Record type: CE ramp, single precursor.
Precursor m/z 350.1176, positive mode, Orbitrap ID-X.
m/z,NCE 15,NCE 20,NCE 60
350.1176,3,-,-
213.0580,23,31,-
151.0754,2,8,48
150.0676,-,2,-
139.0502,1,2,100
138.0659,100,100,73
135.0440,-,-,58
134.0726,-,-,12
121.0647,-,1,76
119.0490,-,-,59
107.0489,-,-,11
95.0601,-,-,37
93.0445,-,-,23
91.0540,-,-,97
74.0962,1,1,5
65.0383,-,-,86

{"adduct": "[M+H]+", "fragments": "213.0580 C10H13O3S+, 138.0659 C6H8N3O+, 134.0726 C9H10O+, 107.0489 C7H7O+, 95.0601 C5H7N2+, 93.0445 C5H5N2+, 91.0540 C7H7+", "formula": "C16H19N3O4S", "smiles": "COc1cc(C(C)NC(=O)c2ccc(C)nn2)ccc1S(C)(=O)=O"}
